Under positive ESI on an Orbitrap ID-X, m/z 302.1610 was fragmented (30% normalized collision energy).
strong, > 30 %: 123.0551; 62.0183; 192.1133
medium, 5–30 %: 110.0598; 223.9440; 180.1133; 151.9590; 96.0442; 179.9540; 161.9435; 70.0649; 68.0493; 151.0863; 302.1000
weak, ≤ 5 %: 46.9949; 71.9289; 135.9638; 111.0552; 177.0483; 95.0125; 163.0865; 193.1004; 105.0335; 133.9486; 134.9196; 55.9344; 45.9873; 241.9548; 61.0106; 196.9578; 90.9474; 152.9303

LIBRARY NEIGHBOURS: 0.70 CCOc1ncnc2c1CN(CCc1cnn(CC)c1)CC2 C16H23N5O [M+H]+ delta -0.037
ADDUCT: [M+H]+
CANDIDATE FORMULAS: C11H24FNO7 (+0.1 ppm), C15H19N5O2 (-0.5 ppm), C10H22F3N5S (-3.6 ppm); 12 CHNOPSFCl formulas within 5 ppm
FORMULA: C15H19N5O2
